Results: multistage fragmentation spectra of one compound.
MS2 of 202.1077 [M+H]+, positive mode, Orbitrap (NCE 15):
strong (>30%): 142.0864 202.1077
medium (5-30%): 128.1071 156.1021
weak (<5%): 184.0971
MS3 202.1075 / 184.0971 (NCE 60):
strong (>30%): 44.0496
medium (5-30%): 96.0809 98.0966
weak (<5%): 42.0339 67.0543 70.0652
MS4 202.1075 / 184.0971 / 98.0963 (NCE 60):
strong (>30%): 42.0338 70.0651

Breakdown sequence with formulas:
C9H16NO4+, minus H2O gives C9H14NO3+, minus C3H2O3 gives C6H12N+
FORMULA	C9H15NO4
SMILES	COC1CCCCN(CC(=O)O)C1=O
